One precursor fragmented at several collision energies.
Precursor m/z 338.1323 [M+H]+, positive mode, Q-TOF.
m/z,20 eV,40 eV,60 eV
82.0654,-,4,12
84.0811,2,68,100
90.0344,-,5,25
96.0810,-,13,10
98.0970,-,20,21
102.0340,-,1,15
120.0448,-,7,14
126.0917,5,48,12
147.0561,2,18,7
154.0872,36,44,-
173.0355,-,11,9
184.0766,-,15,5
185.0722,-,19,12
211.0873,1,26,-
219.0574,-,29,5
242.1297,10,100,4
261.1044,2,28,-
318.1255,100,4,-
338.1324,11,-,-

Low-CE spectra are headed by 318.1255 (C16H17FN3O3+); high-CE spectra are headed by 84.0811 (C5H10N+).
Neutral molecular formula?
C16H17F2N3O3
What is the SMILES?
CN1CCCCC(c2nc(-c3ccccc3OC(F)F)no2)C1=O
